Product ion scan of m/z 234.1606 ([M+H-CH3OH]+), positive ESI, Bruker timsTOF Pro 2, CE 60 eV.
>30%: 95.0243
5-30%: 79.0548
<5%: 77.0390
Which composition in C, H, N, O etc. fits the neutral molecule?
C14H23N3O2
Suggested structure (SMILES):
COC1(CCNC(=O)c2ccn(C(C)C)n2)CCC1
Chemical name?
N-[2-(1-methoxycyclobutyl)ethyl]-1-(propan-2-yl)-1H-pyrazole-3-carboxamide
